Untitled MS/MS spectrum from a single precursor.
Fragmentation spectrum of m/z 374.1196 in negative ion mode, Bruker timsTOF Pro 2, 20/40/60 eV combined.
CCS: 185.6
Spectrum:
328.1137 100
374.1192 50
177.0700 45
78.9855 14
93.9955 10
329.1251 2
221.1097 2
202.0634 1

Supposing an [M+HCOO]- ion, M works out to 374.1196 - 44.9982 = 329.1214 Da.
52 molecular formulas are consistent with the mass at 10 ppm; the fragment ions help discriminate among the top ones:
C12H14F3N7O +0.6 ppm, 100%
C14H20FN3O3S +1.4 ppm, 100%
C11H25Cl2N5S +1.9 ppm, 100%
Fragment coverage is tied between C14H20FN3O3S and C12H14F3N7O; the assignment is C14H20FN3O3S (+1.4 ppm, RDBE 6).
Interpreting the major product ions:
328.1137 C14H19FN3O3S-, loss of formic acid from the adduct (CH2O2)
177.0700 C6H13N2O2S-, loss of C9H8FNO3
78.9855 CH3O2S-, loss of C14H18FN3O3
These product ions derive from CS(=O)(=O)N1CCC(NC(=O)NCc2ccccc2F)CC1, molecular formula C14H20FN3O3S.
